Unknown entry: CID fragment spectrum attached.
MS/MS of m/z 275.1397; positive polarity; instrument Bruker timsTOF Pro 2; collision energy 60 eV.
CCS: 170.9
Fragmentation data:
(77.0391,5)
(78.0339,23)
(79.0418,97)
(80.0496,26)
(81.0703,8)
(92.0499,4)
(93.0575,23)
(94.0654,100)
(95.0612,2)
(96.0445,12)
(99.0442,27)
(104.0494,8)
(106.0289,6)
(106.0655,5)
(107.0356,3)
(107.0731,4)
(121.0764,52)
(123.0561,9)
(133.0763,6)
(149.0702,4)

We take [M+H]+, so the intact neutral weighs 275.1397 - 1.0073 = 274.1324 Da.
19 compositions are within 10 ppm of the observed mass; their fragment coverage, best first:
C9H19N6O2P +6.2 ppm, 100%
C8H15FN8O2 +8.1 ppm, 100%
C15H18N2O3 +2.5 ppm, 98%
C8H18N8OS 0.0 ppm, 94%
C12H19FN2O4 -1.7 ppm, 94%
Candidate C15H18N2O3 preferred (+2.5 ppm, RDBE 8); candidates such as C9H19N6O2P achieve the same coverage only with more heteroatom kinds.
MS2 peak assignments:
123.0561 C6H7N2O+, loss of C9H12O2
121.0764 C7H9N2+, loss of C8H10O3
99.0442 C5H7O2+, loss of C10H12N2O
96.0445 C5H6NO+, loss of C10H13NO2
94.0654 C6H8N+, loss of C9H11NO3
93.0575 C6H7N+, loss of C9H12NO3
80.0496 C5H6N+, loss of C10H13NO3
79.0418 C5H5N+, loss of C10H14NO3
78.0339 C5H4N+, loss of C10H15NO3
Substructure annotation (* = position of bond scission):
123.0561 *NC(=O)c1ccncc1
80.0496 *c1ccncc1
79.0418 *c1ccncc1
78.0339 *c1ccncc1
Annotation: O=C(NCCOC(=O)C1CC=CCC1)c1ccncc1, C15H18N2O3
